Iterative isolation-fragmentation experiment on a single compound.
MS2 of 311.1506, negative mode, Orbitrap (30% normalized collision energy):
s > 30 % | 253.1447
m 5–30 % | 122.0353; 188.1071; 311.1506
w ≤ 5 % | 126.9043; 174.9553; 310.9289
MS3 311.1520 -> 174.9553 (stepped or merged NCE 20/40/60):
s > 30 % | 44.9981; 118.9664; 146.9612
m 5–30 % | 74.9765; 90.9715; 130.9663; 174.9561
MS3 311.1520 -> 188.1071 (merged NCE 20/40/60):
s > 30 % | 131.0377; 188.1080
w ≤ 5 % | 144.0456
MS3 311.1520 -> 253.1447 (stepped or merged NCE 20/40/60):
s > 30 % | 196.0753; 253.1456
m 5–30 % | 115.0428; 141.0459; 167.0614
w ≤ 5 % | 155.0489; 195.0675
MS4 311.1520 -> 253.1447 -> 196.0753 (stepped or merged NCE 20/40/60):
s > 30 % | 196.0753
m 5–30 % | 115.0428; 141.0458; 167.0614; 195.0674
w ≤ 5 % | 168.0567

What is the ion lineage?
C17H19N4O2- -(C5H5N3O)-> C12H14NO-
C17H19N4O2- -(C2H2O2)-> C15H17N4-
{"adduct": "[M-H]-", "formula": "C17H20N4O2", "smiles": "CC(C)Cn1ccc2c(OCC(=O)Nc3ccn[nH]3)cccc21"}
